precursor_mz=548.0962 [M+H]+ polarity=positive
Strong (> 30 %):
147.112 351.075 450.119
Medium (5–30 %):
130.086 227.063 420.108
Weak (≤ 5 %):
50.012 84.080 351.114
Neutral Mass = 547.0891
Formula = C23H20F2N5O5PS
Class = Benzene and substituted derivatives / Phenylpropanes
Smiles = CC(c1nc(-c2ccc(C#N)cc2)cs1)C(Cn1cncn1)(OCOP(=O)(O)O)c1ccc(F)cc1F
Name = Fosravuconazole
Instrument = Orbitrap ID-X
Collision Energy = NCE 20
